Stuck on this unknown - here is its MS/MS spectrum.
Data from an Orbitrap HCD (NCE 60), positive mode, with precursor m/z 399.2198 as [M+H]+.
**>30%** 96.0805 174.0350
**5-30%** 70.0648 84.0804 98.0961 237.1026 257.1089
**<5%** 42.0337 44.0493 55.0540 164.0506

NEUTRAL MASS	398.2118
PRECURSOR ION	C22H28FN4O2+
FRAGMENTS	174.0350 C10H5FNO+; 96.0805 C6H10N+; 84.0804 C5H10N+
DIAGNOSTIC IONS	84.0804 = tetrahydropyridinium (piperidine type), 70.0648 = pyrrolinium (proline/pyrrolidine immonium)
FORMULA	C22H27FN4O2
RDBE	11
GROUPS	amide; tertiary amine; benzene ring; pyridine; piperidine; pyrrolidine; aryl fluoride
SMILES	C1CCN(C(=O)CN2CCC(N(C)C(=O)c3cc4cccnc4cc3F)CC2)C1
